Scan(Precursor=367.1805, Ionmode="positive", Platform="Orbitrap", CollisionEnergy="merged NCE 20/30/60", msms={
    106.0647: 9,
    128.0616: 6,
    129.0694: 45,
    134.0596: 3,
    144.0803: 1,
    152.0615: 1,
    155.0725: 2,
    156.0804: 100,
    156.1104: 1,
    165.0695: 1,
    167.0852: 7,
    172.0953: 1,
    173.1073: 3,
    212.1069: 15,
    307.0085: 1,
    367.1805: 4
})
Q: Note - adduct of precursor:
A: [M+H]+
Q: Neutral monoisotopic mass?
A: 366.1732
Q: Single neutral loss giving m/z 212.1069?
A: C11H9N
Q: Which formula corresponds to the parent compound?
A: C25H22N2O
Q: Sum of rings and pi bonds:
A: 16
Q: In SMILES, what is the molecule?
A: [nH]1c2c(c3ccccc13)CN(C(=O)C(c1ccccc1)c1ccccc1)CC2
